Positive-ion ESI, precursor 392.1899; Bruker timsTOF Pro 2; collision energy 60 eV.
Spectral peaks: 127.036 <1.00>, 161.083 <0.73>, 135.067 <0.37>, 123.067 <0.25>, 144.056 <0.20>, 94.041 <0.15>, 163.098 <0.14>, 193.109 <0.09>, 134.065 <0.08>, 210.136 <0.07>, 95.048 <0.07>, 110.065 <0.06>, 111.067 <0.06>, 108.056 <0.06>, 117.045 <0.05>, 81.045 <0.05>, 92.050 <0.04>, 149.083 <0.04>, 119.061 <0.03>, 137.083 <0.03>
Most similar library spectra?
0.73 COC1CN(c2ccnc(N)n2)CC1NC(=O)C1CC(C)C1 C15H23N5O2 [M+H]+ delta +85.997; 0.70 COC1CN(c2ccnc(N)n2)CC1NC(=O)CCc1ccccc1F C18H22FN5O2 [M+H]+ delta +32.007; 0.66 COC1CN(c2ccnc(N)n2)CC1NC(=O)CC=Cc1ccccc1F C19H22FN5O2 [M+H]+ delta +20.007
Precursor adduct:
[M+H]+
Formulas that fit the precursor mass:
C19H23F2N5O2 (+1.6 ppm), C21H26FNO5 (+8.0 ppm), C19H29N5S2 (-9.8 ppm); 78 CHNOPSFCl formulas within 10 ppm
Best-fit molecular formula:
C19H23F2N5O2
Note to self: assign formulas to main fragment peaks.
163.098 C8H11N4+; 149.083 C7H9N4+; 135.067 C6H7N4+; 127.036 C7H5F2+; 111.067 C4H7N4+; 108.056 C5H6N3+; 95.048 C6H7O+; 92.050 C6H6N+
SMILES:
COC1CN(c2ccnc(N)n2)CC1NC(=O)CCCc1cc(F)ccc1F
Best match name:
rac-N-[(3R,4S)-1-(2-aminopyrimidin-4-yl)-4-methoxypyrrolidin-3-yl]-4-(2,5-difluorophenyl)butanamide
